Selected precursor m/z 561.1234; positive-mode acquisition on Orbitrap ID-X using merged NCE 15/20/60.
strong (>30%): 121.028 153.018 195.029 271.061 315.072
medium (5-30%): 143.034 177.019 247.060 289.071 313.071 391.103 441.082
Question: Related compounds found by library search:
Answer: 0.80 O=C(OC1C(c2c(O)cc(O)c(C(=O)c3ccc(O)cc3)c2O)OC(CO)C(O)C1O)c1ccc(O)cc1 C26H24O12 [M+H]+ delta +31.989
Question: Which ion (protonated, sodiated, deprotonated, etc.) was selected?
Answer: [M+H]+
Question: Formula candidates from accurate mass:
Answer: C26H24O14 (-0.9 ppm), C21H32ClF2N2O5PS2 (+2.6 ppm), C20H25F4N2O10P (-3.9 ppm), C16H18F6N10O4S (+4.3 ppm); 405 CHNOPSFCl formulas within 5 ppm
Question: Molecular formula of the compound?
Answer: C26H24O14
Question: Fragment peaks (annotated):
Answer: 441.082 C22H17O10+; 315.072 C13H15O9+; 289.071 C15H13O6+; 271.061 C15H11O5+; 195.029 C9H7O5+; 177.019 C9H5O4+; 153.018 C7H5O4+; 121.028 C7H5O2+
Question: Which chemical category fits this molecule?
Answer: Organooxygen compounds / Carbohydrates and carbohydrate conjugates
Question: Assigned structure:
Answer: O=C(OC1C(c2c(O)cc(O)c(C(=O)c3ccc(O)cc3)c2O)OC(CO)C(O)C1O)c1cc(O)c(O)c(O)c1
